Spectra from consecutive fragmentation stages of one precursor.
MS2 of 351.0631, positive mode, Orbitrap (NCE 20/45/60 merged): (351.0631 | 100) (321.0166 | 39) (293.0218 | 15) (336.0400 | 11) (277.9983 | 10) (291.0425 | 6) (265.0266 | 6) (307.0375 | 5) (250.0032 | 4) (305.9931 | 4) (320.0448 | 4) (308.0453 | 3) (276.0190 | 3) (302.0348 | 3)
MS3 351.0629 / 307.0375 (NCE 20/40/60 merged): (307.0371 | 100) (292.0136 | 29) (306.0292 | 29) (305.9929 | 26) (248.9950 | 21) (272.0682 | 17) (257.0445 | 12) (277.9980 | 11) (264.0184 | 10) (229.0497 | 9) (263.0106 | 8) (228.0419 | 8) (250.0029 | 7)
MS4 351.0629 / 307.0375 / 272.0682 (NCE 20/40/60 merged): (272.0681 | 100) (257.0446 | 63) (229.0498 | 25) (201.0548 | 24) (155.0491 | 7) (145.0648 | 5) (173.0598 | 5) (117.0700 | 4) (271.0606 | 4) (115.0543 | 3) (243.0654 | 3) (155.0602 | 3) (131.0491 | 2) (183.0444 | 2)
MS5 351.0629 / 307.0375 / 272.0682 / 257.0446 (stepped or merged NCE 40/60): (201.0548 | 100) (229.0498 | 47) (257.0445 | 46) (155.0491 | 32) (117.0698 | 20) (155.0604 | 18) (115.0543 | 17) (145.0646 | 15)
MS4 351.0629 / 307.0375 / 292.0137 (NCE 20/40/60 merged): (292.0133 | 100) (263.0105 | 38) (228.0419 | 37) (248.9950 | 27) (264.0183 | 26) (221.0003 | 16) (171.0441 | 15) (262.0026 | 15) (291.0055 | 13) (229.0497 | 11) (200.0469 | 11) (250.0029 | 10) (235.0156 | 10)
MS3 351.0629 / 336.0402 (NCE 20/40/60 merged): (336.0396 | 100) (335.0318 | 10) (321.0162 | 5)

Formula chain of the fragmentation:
C17H16ClO6+, minus C2H4O gives C15H12ClO5+, minus Cl gives C15H12O5+, minus CH3 gives C14H9O5+
C17H16ClO6+, minus C2H4O gives C15H12ClO5+, minus CH3 gives C14H9ClO5+
C17H16ClO6+, minus CH3 gives C16H13ClO6+
Adduct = [M+H]+
Formula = C17H15ClO6
Smiles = COC1=CC(=O)C=C(C)C12Oc1c(Cl)c(OC)cc(OC)c1C2=O
Name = Dehydrogriseofulvin
Reported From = Penicillium concentricum
